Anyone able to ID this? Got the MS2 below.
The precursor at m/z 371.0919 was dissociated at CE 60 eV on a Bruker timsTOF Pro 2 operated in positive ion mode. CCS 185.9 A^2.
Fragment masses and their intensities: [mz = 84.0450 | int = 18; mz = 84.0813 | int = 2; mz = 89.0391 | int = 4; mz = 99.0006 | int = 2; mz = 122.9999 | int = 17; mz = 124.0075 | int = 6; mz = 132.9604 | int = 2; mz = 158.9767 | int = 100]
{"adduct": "[M+H]+", "formula": "C17H20Cl2N2O3", "groups": "amide; lactam; benzene ring; piperidine; aryl chloride", "smiles": "O=C1CCC(C(=O)N2CCC(OCc3ccc(Cl)c(Cl)c3)CC2)N1"}
